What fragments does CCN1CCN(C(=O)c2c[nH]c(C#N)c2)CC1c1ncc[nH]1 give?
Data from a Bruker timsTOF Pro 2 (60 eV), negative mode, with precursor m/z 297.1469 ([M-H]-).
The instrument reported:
- 107.0489:100
- 196.0402:85
- 157.0286:64
- 170.0358:50 = C9H4N3O-
- 158.0357:50 = C8H4N3O-
- 106.0414:45 = C5H4N3-
- 90.0222:44 = C5H2N2-
- 223.0490:30 = C11H5N5O-
